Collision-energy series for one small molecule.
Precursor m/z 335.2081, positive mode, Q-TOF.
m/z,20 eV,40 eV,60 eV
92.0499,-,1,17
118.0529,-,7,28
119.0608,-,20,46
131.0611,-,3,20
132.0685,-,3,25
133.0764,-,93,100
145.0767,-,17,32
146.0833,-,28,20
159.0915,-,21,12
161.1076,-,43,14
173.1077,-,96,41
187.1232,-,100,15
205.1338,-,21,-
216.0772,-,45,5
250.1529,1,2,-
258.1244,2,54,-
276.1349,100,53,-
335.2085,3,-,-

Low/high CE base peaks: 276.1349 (C14H18N3O3+) / 133.0764 (C8H9N2+).
1. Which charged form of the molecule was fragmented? [M+H]+
2. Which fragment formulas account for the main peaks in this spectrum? 276.1349 C14H18N3O3+, 258.1244 C14H16N3O2+, 216.0772 C11H10N3O2+, 205.1338 C12H17N2O+, 187.1232 C12H15N2+, 173.1077 C11H13N2+, 161.1076 C10H13N2+, 159.0915 C10H11N2+
3. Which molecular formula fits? C17H26N4O3
4. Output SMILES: CCCNC(=O)NC(=O)CNc1ccccc1N1CCC(O)CC1
